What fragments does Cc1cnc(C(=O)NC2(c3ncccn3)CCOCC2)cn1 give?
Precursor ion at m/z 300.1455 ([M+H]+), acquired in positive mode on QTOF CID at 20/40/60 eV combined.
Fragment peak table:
m/z 80.0500 3 / 93.0465 9 / 117.0437 3 / 118.0532 39 / 121.0390 3 / 131.0585 2 / 133.0766 100 / 135.0922 10 / 138.0657 2 / 163.0868 45 / 300.1469 3
